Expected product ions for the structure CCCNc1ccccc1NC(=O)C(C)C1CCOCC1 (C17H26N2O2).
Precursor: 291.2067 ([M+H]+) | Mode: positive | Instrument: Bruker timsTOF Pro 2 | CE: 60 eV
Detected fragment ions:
67.056: 2 C5H7+
77.039: 9 C6H5+
79.055: 8 C6H7+
80.050: 4 C5H6N+
83.050: 100 C5H7O+
91.055: 2 C7H7+
92.050: 8 C6H6N+
93.070: 4 C7H9+
94.066: 2 C6H8N+
95.086: 12 C7H11+
97.066: 43 C6H9O+
107.061: 5 C6H7N2+
108.069: 59 C6H8N2+
109.078: 5 C6H9N2+
121.077: 3 C7H9N2+
145.077: 26 C9H9N2+
159.092: 7 C10H11N2+
